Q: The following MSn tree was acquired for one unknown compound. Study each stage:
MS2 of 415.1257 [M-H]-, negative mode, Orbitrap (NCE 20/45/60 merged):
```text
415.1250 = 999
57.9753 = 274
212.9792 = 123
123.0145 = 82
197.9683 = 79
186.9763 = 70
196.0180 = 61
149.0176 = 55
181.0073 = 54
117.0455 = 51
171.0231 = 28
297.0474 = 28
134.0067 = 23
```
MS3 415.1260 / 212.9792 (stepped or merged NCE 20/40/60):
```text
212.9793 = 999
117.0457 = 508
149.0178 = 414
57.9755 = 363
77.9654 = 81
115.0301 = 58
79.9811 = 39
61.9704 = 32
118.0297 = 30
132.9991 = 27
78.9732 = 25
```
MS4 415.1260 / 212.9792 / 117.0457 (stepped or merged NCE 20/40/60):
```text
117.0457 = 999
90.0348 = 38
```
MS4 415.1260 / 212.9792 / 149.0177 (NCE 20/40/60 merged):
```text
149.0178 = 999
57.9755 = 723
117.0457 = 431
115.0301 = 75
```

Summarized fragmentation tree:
C20H23N4O2S2-, minus C13H18N2 gives C7H5N2O2S2-, minus O2S gives C7H5N2S-
Q: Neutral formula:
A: C20H24N4O2S2
Q: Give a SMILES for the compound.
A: NS(=O)(=O)c1ccc(NC(=S)N2CCN(CC=Cc3ccccc3)CC2)cc1
